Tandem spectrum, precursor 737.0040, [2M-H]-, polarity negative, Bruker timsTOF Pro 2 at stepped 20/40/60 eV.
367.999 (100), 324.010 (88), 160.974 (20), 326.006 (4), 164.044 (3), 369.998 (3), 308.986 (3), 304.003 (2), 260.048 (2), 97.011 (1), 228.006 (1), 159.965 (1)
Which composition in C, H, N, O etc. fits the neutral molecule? C11H10F3N3O4S2
Molecular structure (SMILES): Cc1sc(C(=O)O)cc1S(=O)(=O)Nc1cn(C)nc1C(F)(F)F
What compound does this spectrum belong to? 5-methyl-4-{[1-methyl-3-(trifluoromethyl)-1H-pyrazol-4-yl]sulfamoyl}thiophene-2-carboxylic acid
